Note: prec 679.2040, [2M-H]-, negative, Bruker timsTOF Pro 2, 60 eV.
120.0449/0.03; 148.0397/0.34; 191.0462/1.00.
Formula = C18H16N2O5
Precursor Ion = C36H31N4O10-
Fragments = 191.0462 C9H7N2O3-; 148.0397 C8H6NO2-; 120.0449 C7H6NO-
Smiles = O=C1COc2cc(C(=O)NCC(C(=O)O)c3ccccc3)ccc2N1
Name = 3-[(3-oxo-3,4-dihydro-2H-1,4-benzoxazin-7-yl)formamido]-2-phenylpropanoic acid
